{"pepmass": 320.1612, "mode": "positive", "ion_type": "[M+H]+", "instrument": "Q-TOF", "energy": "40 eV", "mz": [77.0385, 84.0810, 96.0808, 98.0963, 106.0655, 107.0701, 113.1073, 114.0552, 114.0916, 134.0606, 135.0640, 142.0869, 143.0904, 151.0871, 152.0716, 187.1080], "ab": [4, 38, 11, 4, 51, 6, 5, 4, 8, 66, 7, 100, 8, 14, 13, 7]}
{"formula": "C16H21N3O4", "fragments": "151.0871 C8H11N2O+; 142.0869 C7H12NO2+; 134.0606 C8H8NO+; 106.0655 C7H8N+; 84.0810 C5H10N+", "smiles": "C1(NC(=O)Cc2cnccc2C)CCCCN(CC(=O)O)C1=O"}
